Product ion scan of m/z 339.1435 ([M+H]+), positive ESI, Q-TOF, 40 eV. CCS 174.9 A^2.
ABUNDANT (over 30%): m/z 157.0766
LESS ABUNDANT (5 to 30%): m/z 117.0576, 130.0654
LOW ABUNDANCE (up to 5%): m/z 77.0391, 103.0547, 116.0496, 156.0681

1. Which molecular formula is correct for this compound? C16H17F3N4O
2. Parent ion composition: C16H18F3N4O+
3. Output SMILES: NC(=O)C1CN(Cc2ccn(-c3ccccc3)n2)CC1C(F)(F)F
